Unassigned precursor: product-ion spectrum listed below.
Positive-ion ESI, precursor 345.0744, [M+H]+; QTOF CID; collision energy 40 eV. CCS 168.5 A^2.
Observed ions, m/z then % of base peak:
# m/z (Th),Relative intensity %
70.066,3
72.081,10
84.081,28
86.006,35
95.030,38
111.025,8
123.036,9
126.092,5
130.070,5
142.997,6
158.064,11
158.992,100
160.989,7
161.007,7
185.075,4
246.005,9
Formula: C14H17FN2O3S2
Smiles: O=C(C1CSCN1S(=O)(=O)c1ccccc1F)N1CCCC1
Name: 3-(2-fluorobenzenesulfonyl)-4-(pyrrolidine-1-carbonyl)-1,3-thiazolidine
